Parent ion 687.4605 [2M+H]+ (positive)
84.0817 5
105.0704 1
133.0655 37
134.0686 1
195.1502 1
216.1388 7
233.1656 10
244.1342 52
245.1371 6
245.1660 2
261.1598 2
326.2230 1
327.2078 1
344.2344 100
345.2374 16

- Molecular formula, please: C20H29N3O2
- Note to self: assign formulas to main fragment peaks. 344.2344 C20H30N3O2+; 244.1342 C15H18NO2+; 233.1656 C14H21N2O+; 216.1388 C14H18NO+; 133.0655 C9H9O+
- Substructure-indicative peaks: 84.0817 = tetrahydropyridinium (piperidine type)
- Assigned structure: Cc1cc(C)cc(C(=O)N2CCCC(C(=O)N3CCCC(N)C3)C2)c1
- Which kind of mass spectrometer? Bruker timsTOF Pro 2
- CE: 60 eV
- CCS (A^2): 257.2
